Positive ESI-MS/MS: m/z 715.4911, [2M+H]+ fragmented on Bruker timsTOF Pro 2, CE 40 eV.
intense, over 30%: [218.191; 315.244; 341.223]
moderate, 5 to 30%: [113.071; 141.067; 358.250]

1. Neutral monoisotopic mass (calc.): 357.2416
2. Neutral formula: C21H31N3O2
3. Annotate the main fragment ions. 358.250 C21H32N3O2+; 341.223 C21H29N2O2+; 315.244 C20H31N2O+; 218.191 C15H24N+; 141.067 C6H9N2O2+
4. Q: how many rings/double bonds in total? 8
5. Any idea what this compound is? (2S)-2-[4-(4-tert-butylphenyl)piperidine-1-carbonyl]pyrrolidine-1-carboxamide
6. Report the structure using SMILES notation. CC(C)(C)c1ccc(C2CCN(C(=O)C3CCCN3C(N)=O)CC2)cc1
